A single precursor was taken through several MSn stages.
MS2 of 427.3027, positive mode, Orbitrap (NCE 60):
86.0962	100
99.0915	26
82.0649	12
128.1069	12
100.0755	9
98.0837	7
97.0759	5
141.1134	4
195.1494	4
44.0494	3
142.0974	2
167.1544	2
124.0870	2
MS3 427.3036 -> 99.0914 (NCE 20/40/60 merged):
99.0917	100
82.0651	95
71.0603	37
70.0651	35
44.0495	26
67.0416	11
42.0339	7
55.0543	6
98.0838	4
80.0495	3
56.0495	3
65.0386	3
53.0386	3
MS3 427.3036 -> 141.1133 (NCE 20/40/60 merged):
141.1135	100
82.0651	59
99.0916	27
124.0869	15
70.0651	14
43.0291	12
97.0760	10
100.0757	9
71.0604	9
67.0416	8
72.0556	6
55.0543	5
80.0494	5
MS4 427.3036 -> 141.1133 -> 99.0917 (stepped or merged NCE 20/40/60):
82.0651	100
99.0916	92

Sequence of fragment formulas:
C20H39N6O4+ -(C15H28N4O4)-> C5H11N2+
C20H39N6O4+ -(C14H26N2O4)-> C6H13N4+ -(CH2N2)-> C5H11N2+
Give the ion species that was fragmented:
[M+H]+
What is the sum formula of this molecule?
C20H38N6O4
Biosynthetic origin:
Amino acids and Peptides > Small peptides > Tripeptides
Structure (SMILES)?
CC(=O)NC(CC(C)C)C(=O)NC(CC(C)C)C(=O)NC(C=O)CCCN=C(N)N
Record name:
Leupeptin
Most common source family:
Streptomycetaceae
